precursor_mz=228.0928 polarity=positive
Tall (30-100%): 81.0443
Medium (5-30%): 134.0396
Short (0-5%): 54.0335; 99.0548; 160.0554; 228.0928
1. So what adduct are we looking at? [M+H]+
2. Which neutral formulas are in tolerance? C6H18N3O2PS (-0.9 ppm), C5H14FN5O2S (+1.3 ppm), C13H10FN3 (-1.6 ppm); 4 CHNOPSFCl formulas within 5 ppm
3. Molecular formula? C13H10FN3
4. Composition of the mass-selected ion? C13H11FN3+
5. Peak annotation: 134.0396 C8H5FN+; 81.0443 C4H5N2+
6. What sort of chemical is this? Benzene and substituted derivatives / Benzonitriles
7. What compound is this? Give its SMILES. N#Cc1ccc(C2CCc3cncn32)c(F)c1
8. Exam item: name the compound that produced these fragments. osilodrostat
9. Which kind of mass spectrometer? Orbitrap ID-X
10. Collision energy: NCE 45
